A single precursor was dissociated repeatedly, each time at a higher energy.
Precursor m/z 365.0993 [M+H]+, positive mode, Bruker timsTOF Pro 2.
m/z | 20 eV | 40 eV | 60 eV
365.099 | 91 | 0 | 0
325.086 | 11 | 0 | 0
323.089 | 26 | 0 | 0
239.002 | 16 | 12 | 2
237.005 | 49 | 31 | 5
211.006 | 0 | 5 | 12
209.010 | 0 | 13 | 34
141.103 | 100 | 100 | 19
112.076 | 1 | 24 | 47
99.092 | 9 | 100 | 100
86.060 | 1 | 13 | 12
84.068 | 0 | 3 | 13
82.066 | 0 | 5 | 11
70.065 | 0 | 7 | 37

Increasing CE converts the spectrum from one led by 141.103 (C7H13N2O+) to one led by 99.092 (C5H11N2+).
1. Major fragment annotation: 323.089 C12H15ClF3N4O+; 237.005 C8H5ClF3N2O+; 141.103 C7H13N2O+; 112.076 C6H10NO+; 99.092 C5H11N2+; 86.060 C4H8NO+; 84.068 C4H8N2+; 82.066 C5H8N+
2. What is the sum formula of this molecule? C14H16ClF3N4O2
3. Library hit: 2-(4-acetylpiperazin-1-yl)-N-[3-chloro-5-(trifluoromethyl)pyridin-2-yl]acetamide
4. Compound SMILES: c1(C(F)(F)F)cnc(NC(=O)CN2CCN(C(C)=O)CC2)c(Cl)c1
